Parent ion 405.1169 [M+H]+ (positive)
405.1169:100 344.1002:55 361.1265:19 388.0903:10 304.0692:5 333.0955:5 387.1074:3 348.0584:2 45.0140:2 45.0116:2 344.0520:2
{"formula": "C19H15F3N4O3", "fragments": "388.0903 C19H13F3N3O3+; 361.1265 C18H16F3N4O+; 344.1002 C18H13F3N3O+; 333.0955 C16H12F3N4O+; 304.0692 C15H9F3N3O+", "class": "Diazanaphthalenes / Naphthyridines", "smiles": "NC1CCN(c2nc3c(cc2F)c(=O)c(C(=O)O)cn3-c2ccc(F)cc2F)C1", "name": "Tosufloxacin", "instrument": "Orbitrap ID-X", "collision_energy": "20% (normalized)"}
